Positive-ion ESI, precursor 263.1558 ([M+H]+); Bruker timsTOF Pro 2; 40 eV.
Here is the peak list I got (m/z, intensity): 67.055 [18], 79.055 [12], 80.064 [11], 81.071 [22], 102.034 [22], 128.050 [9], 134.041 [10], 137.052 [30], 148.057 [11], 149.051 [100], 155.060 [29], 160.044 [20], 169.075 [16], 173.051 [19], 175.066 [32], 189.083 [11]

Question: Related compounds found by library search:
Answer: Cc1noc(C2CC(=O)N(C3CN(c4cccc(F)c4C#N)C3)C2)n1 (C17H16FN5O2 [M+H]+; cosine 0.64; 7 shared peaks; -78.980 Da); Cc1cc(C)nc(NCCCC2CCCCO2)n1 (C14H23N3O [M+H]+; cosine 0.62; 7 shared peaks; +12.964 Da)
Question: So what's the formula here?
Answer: C15H19FN2O
Question: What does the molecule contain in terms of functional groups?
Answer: alcohol, aniline nitrogen, nitrile, benzene ring, aryl fluoride
Question: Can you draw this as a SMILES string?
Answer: CC(C)C(O)C1(CNc2ccc(C#N)cc2F)CC1
